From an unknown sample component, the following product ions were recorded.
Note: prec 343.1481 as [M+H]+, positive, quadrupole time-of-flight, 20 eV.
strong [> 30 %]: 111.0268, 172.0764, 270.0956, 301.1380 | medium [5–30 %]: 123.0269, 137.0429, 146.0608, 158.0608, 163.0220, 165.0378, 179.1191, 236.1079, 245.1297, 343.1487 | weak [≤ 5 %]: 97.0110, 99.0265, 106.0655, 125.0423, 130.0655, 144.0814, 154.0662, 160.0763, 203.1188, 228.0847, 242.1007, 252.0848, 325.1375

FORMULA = C19H22N2O2S
RDBE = 10
SMILES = O=C(Nc1cccc(CN(C)C(C)=O)c1)C1CC1c1ccc(C)s1
